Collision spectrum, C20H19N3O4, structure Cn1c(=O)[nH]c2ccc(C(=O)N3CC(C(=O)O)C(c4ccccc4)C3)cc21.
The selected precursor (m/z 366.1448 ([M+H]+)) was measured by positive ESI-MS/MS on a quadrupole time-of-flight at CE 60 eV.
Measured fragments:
strong (>30%): 119.061 [C7H7N2+] 147.056 [C8H7N2O+] 175.051 [C9H7N2O2+]
medium (5-30%): 92.050 128.064 [C10H8+] 129.071 [C10H9+]
weak (<5%): 65.038 127.055 [C10H7+]
CCS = 191.1
